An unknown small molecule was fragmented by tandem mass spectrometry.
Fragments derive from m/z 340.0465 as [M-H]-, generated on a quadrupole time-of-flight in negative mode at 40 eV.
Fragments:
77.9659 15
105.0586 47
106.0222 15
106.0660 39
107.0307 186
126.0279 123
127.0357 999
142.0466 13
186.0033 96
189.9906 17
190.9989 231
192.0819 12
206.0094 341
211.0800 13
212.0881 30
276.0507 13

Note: [M-H]- assumed; M = 340.0465 + 1.0073 = 341.0538 Da.
Taking C15H13F2NO4S from the 99 candidates at 10 ppm (+1.3 ppm error, RDBE 9).
Peak-by-peak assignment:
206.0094 C7H6F2NO2S-, loss of C8H6O2
190.9989 C7H5F2O2S-, loss of C8H7NO2
186.0033 C7H5FNO2S-, loss of C8H7FO2
127.0357 C7H5F2-, loss of C8H7NO4S
126.0279 C7H4F2-, loss of C8H8NO4S
107.0307 C7H4F-, loss of C8H8FNO4S
105.0586 C7H7N-, loss of C8H5F2O4S
The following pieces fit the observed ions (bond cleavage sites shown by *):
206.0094 *NS(=O)(=O)c1cc(C)c(F)cc1F
190.9989 *S(=O)(=O)c1cc(C)c(F)cc1F
127.0357 *c1cc(C)c(F)cc1F
126.0279 *c1cc(C)c(F)cc1F
Assigned: 3-(2,4-difluoro-5-methylbenzenesulfonamido)-2-methylbenzoic acid / C15H13F2NO4S / Cc1cc(S(=O)(=O)Nc2cccc(C(=O)O)c2C)c(F)cc1F
